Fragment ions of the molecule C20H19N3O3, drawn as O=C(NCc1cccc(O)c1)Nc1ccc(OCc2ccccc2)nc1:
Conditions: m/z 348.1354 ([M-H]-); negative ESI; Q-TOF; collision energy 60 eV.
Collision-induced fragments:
over 30%: 108.0329
5 to 30%: 135.0192	122.0591	120.0462	106.0425	93.0341
up to 5%: 118.0327
Ion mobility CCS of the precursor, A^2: 195.1
